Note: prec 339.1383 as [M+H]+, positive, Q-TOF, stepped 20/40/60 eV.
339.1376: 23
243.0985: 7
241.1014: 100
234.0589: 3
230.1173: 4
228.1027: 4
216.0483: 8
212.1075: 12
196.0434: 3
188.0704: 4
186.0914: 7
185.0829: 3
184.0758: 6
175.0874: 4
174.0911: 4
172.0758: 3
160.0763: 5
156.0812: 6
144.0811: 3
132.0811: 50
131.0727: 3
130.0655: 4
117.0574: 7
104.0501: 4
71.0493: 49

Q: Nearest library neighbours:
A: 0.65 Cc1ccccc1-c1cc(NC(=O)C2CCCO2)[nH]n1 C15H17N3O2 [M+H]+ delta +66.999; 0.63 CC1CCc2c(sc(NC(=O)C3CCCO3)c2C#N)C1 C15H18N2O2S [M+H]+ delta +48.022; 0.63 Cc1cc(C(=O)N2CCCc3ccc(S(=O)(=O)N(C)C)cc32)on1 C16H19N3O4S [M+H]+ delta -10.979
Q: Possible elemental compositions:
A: C13H20F6O3 (-1.9 ppm), C14H16F2N6O2 (+2.2 ppm), C16H22N2O4S (+2.9 ppm), C8H18F4N6O4 (-4.6 ppm), C19H16F2N4 (-9.7 ppm); 67 CHNOPSFCl formulas within 10 ppm
Q: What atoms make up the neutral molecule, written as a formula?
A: C16H22N2O4S
Q: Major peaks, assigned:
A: 241.1014 C11H17N2O2S+, 132.0811 C9H10N+, 71.0493 C4H7O+
Q: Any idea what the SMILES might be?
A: CN(C)S(=O)(=O)c1ccc2c(c1)N(C(=O)C1CCCO1)CCC2
